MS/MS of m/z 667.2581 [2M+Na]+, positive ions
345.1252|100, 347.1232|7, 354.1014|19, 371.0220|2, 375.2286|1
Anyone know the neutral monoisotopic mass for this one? 322.1351
Proposed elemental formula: C16H22N2O3S
MS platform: Bruker timsTOF Pro 2
Which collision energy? 20/40/60 eV combined
Collision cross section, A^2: 254.2
